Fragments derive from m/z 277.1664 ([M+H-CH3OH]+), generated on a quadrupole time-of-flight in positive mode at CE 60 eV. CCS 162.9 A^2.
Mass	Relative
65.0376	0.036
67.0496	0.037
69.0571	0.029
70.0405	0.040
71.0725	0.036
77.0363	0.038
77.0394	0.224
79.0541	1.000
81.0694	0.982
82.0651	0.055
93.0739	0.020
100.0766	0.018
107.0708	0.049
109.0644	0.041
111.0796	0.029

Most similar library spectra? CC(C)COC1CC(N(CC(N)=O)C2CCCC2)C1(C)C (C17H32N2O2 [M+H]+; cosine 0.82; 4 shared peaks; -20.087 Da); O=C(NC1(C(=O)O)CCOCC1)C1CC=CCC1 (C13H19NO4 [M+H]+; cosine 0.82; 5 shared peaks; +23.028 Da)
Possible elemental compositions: C15H24N4O3 (+1.6 ppm), C13H26F2N4S (+2.3 ppm), C14H29ClN2O3 (-4.3 ppm), C15H27ClF2N2 (+7.3 ppm); 14 CHNOPSFCl formulas within 10 ppm
Elemental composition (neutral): C15H24N4O3
Name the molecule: 1-(1-methoxycyclohexanecarbonyl)-3-[(1H-1,2,3-triazol-1-yl)methyl]pyrrolidin-3-ol
Can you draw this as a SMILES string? C1N(C(=O)C2(OC)CCCCC2)CCC1(O)Cn1ccnn1
